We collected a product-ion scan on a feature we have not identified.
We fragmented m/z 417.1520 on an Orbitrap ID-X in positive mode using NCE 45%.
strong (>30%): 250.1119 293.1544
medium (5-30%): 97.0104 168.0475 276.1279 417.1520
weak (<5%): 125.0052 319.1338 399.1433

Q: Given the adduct [M+H]+, what is the neutral mass? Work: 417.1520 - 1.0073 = 416.1447 Da.
90 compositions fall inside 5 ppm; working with C19H24N6OS2 (-1.4 ppm; RDBE 11).
My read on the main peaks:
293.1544 C13H21N6S+, loss of C6H4OS
276.1279 C13H18N5S+, loss of C6H7NOS
250.1119 C11H16N5S+, loss of C8H9NOS
168.0475 C8H10NOS+, loss of C11H15N5S
125.0052 C6H5OS+, loss of C13H20N6S
97.0104 C5H5S+, loss of C14H20N6OS
Fragment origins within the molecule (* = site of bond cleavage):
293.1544 *NCCn1ncc2c(N3CCCCC3)nc(SC)nc21
276.1279 *CCn1ncc2c(N3CCCCC3)nc(SC)nc21
250.1119 *n1ncc2c(N3CCCCC3)nc(SC)nc21
168.0475 *CCNC(=O)Cc1cccs1
Everything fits CSc1nc(N2CCCCC2)c2cnn(CCNC(=O)Cc3cccs3)c2n1, a C19H24N6OS2 molecule.
